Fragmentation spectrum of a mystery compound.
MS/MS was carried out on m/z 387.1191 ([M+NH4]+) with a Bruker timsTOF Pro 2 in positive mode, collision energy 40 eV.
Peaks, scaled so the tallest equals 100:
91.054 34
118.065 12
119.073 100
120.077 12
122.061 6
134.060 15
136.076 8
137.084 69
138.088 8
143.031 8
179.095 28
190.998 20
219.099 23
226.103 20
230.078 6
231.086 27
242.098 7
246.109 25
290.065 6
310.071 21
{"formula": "C17H17F2NO4S", "smiles": "CC(=O)OCc1ccc(C)c(NS(=O)(=O)c2cc(C)c(F)cc2F)c1"}
